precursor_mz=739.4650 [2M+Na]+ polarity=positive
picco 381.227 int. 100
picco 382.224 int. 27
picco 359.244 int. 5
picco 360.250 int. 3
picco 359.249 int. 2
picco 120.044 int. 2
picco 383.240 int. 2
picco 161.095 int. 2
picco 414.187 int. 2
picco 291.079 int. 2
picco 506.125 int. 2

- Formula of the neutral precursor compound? C20H30N4O2
- Major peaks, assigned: 381.227 C20H30N4NaO2+
- What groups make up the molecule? amide, tertiary amine, pyridine, piperidine, piperazine
- Assigned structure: CCN1CCN(C(=O)CC2CCN(C(=O)c3ccnc(C)c3)CC2)CC1
- Compound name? 1-(4-ethylpiperazin-1-yl)-2-[1-(2-methylpyridine-4-carbonyl)piperidin-4-yl]ethan-1-one
- MS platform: Bruker timsTOF Pro 2
- Energy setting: 60 eV
- CCS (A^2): 280.7
